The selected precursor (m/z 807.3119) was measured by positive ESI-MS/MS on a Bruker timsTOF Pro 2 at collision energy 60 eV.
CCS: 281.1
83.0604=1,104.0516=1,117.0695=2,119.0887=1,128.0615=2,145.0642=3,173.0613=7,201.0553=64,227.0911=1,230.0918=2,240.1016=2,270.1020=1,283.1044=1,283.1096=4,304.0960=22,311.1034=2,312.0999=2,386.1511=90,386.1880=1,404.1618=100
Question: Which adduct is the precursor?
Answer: [2M+H]+
Question: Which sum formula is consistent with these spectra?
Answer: C23H21N3O4
Question: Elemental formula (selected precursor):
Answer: C46H43N6O8+
Question: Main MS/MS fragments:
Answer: 404.1618 C23H22N3O4+; 386.1511 C23H20N3O3+; 201.0553 C12H9O3+
Question: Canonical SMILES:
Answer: c1(=O)cc(C(=O)Nc2c(C)n(C)n(-c3ccccc3)c2=O)oc2ccc(CC)cc12
